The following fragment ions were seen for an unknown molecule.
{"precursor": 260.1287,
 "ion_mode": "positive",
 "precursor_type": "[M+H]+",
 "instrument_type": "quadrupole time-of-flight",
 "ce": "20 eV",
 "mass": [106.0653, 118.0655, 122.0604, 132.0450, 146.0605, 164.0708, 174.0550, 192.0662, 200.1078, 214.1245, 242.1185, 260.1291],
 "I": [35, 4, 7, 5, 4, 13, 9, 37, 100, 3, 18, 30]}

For [M+H]+ the neutral molecule weighs 260.1287 - 1.0073 = 259.1214.
With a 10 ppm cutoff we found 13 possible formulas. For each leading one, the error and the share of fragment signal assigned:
C6H19FN5O3P +1.8 ppm, 95%
C15H17NO3 +2.2 ppm, 95%
C10H18ClN5O +5.5 ppm, 64%
C9H18N5O2P +6.2 ppm, 72%
C8H14FN7O2 +8.2 ppm, 73%
Candidate C15H17NO3 preferred (+2.2 ppm, RDBE 8); candidates such as C6H19FN5O3P achieve the same coverage only with more heteroatom kinds.
With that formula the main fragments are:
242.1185 C15H16NO2+, loss of water (H2O)
200.1078 C13H14NO+, loss of acetic acid (C2H4O2)
192.0662 C10H10NO3+, loss of C5H8
174.0550 C10H8NO2+, loss of C5H10O
164.0708 C9H10NO2+, loss of C6H8O
122.0604 C7H8NO+, loss of C8H10O2
106.0653 C7H8N+, loss of C8H10O3
Product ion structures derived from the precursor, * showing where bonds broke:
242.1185 *C(=O)CCc1ccc(NC(=O)C2CC=CC2)cc1
200.1078 *Cc1ccc(NC(=O)C2CC=CC2)cc1
192.0662 *C(=O)Nc1ccc(CCC(=O)O)cc1
174.0550 *C(=O)CCc1ccc(NC(*)=O)cc1
Correct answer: O=C(O)CCc1ccc(NC(=O)C2CC=CC2)cc1 with formula C15H17NO3
